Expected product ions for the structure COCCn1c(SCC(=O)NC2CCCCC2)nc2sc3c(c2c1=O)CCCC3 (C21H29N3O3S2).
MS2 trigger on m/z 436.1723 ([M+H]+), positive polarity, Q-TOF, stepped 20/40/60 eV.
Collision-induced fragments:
{436.1726; 7 | 339.0647; 11 | 337.0682; 100 | 279.0258; 17 | 251.0309; 5 | 220.0430; 16 | 194.0456; 4 | 192.0485; 78}
Collision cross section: 211.1
